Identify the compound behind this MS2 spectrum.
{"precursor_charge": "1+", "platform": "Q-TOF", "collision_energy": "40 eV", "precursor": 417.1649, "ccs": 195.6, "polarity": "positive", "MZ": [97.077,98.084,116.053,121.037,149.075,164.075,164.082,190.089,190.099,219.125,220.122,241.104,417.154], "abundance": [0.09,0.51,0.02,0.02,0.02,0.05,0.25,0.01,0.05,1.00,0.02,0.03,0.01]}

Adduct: [M+Na]+
Neutral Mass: 394.1753
Precursor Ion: C20H22N6NaO3+
Fragments: 219.125 C11H15N4O+; 164.082 C8H10N3O+; 98.084 C5H10N2+
Formula: C20H22N6O3
Rdbe: 13
Groups: amide; methoxy; tertiary amine; benzene ring; piperazine
Smiles: COc1ccc(-c2noc(CN3CCN(C(=O)c4cnc(C)cn4)CC3)n2)cc1
Name: 2-(4-{[3-(4-methoxyphenyl)-1,2,4-oxadiazol-5-yl]methyl}piperazine-1-carbonyl)-5-methylpyrazine
